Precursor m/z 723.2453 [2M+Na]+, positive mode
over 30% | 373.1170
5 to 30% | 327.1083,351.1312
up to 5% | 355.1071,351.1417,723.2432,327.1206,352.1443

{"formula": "C17H19FN2O5", "fragments": "373.1170 C17H19FN2NaO5+", "instrument": "Bruker timsTOF Pro 2", "collision_energy": "20/40/60 eV combined", "ccs": "244.7"}
